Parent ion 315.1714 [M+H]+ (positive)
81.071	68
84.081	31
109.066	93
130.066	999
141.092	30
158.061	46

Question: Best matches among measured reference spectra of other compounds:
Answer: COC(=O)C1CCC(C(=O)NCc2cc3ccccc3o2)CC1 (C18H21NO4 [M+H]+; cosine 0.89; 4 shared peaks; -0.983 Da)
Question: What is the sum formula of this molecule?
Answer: C18H22N2O3
Question: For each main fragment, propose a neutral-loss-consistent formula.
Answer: 158.061 C10H8NO+; 130.066 C9H8N+; 109.066 C7H9O+; 84.081 C5H10N+; 81.071 C6H9+
Question: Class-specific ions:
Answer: 130.066 = indolylmethyl (quinolinium)
Question: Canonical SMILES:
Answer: O=C(CC1(NC(=O)Cc2c[nH]c3ccccc23)CCCC1)OC
Question: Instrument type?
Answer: Bruker timsTOF Pro 2
Question: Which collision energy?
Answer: 40 eV
Question: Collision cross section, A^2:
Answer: 169.3
